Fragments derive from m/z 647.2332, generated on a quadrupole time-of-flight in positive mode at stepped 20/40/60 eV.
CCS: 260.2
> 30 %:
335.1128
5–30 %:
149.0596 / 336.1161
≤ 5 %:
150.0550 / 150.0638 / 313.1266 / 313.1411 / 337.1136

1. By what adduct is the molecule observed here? [2M+Na]+
2. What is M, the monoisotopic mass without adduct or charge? 312.1222
3. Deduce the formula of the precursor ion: C32H32N8NaO6+
4. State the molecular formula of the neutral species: C16H16N4O3
5. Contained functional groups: amide; pyridine; furan; pyrazole
6. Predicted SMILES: CCOc1ccc(C(=O)Nc2cc(-c3ccco3)nn2C)cn1
